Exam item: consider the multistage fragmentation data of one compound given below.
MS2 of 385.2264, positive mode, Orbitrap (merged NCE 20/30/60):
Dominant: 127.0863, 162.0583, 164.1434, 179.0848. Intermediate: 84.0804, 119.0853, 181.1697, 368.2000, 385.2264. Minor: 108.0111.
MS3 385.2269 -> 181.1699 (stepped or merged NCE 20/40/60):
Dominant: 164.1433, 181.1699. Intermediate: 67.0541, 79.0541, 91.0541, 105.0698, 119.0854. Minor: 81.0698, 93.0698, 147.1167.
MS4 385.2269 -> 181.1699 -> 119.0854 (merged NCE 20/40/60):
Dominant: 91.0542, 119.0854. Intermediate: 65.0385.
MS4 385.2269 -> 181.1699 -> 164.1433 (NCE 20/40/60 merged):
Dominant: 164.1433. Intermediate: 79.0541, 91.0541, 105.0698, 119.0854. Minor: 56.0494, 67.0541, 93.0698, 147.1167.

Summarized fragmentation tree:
C18H33N4O3S+ -(C7H12N2O3S)-> C11H21N2+ -(C2H10N2)-> C9H11+
C18H33N4O3S+ -(C7H12N2O3S)-> C11H21N2+ -(H3N)-> C11H18N+
{"adduct": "[M+H]+", "formula": "C18H32N4O3S", "smiles": "CS(=O)(=O)N1CCCC1CNC(=O)NCC1(N)C2CC3CC(C2)CC1C3"}
